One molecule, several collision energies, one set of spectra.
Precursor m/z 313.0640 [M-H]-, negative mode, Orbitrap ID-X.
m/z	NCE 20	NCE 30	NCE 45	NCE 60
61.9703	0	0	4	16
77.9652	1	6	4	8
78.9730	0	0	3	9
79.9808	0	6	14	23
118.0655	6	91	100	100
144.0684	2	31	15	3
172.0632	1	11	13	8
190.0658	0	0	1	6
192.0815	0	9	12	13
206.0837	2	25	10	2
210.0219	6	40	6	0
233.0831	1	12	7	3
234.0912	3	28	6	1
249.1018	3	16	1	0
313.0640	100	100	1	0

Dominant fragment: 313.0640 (C16H13N2O3S-) at low energy, 118.0655 (C8H8N-) at high energy.
{"formula": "C16H14N2O3S", "class": "Benzenoids > Benzene and substituted derivatives > Benzenesulfonamides", "name": "Valdecoxib", "smiles": "c1cc(-c2c(-c3ccccc3)noc2C)ccc1S(N)(=O)=O"}
